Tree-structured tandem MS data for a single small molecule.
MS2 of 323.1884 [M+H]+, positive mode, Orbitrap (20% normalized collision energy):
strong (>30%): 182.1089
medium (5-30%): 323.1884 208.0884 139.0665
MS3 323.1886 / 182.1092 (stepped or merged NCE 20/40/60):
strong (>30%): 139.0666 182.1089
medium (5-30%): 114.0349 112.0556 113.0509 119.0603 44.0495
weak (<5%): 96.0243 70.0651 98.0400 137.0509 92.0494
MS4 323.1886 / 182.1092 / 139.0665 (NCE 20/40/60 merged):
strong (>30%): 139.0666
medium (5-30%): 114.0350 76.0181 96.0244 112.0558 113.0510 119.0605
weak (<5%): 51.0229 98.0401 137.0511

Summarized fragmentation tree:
C16H24FN4O2+, minus C7H11NO2 gives C9H13FN3+, minus C2H5N gives C7H8FN2+
- Best-fit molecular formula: C16H23FN4O2
- Deduced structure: CC1(CNC(=O)N2CCN(c3ncccc3F)CC2)CCOC1
